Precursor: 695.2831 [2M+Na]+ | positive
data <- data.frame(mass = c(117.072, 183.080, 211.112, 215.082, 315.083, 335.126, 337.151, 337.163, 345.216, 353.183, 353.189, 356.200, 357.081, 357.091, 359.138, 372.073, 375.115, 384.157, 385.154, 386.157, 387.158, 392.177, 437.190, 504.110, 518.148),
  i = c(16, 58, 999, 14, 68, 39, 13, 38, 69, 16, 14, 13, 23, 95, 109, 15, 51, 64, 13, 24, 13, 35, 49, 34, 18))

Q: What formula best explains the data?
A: C20H20N2O3
Q: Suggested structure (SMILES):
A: CCOc1ccc(C(NC(=O)c2ocnc2C)c2ccccc2)cc1
Q: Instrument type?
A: Bruker timsTOF Pro 2
Q: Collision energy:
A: stepped 20/40/60 eV
Q: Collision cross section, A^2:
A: 262.2
